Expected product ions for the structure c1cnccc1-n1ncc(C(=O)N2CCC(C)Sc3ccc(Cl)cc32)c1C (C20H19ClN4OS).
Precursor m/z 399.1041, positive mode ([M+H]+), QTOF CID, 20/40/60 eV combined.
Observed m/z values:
strong (>30%): 399.1056 [C20H20ClN4OS+]
medium (5-30%): 79.0423 [C5H5N+] 145.0402 159.0776 186.0667 [C10H8N3O+]
weak (<5%): 118.0536 119.0592 121.0407 130.0656 131.0629 158.0708 [C9H8N3+] 169.9832 [C7H5ClNS+] 188.0823 [C10H10N3O+] 275.0286
Collision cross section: 199.0
